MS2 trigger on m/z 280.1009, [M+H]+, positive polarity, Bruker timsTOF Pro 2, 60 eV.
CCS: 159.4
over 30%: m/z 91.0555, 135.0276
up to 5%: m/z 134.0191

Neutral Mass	279.0929
Formula	C14H17NO3S
Diagnostic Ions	91.0555 = benzyl/tropylium
Rdbe	7
Groups	ester; amide; methoxy; thioether; benzene ring
Smiles	c1ccc2c(c1)CC(C(=O)NC(C)(C)C(=O)OC)S2
